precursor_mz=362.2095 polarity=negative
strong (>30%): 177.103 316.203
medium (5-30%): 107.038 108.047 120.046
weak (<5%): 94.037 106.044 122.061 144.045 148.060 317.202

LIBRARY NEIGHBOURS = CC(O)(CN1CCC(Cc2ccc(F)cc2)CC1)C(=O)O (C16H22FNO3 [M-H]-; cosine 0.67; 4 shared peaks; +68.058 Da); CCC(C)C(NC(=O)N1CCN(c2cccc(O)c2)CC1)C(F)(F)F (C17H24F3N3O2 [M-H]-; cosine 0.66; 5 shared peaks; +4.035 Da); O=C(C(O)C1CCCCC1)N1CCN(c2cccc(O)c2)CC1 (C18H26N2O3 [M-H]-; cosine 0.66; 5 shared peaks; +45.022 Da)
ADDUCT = [M+HCOO]-
FORMULA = C18H27N3O2
NEUTRAL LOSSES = CH2O2 (formic acid from the adduct) to 316.203
SMILES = O=C(NC1CCCC1(C)C)N1CCN(c2cccc(O)c2)CC1
INSTRUMENT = Bruker timsTOF Pro 2
COLLISION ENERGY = 20/40/60 eV combined
CCS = 185.5
